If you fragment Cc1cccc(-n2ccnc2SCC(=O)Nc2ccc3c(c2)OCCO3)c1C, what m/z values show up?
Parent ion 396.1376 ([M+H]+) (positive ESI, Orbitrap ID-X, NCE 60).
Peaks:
> 30 %: 158.096. 5–30 %: 131.085 143.073 144.081 145.088 175.063 184.099 203.064 217.080 245.074. ≤ 5 %: 134.071 202.056.
